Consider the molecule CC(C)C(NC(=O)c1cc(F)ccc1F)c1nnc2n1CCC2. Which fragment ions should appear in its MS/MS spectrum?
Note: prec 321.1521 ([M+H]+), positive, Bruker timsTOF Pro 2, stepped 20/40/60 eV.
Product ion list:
82.0406 = 4 | 110.0717 = 33 C5H8N3+ | 113.0201 = 15 C6H3F2+ | 122.0716 = 2 C6H8N3+ | 123.0794 = 2 | 136.0874 = 3 C7H10N3+ | 137.0830 = 5 | 141.0156 = 76 C7H3F2O+ | 164.1186 = 33 C9H14N3+ | 212.0889 = 3 C11H12F2NO+ | 250.0790 = 6 | 321.1526 = 100 C16H19F2N4O+
